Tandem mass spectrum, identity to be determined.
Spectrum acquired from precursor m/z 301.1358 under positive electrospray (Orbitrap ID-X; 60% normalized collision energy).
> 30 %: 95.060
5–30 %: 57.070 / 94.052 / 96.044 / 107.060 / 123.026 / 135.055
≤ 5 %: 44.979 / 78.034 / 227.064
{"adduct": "[M+H]+", "formula": "C17H20N2OS", "smiles": "O=C(CSc1ccc(C(C)(C)C)cc1)Nc1ccccn1"}
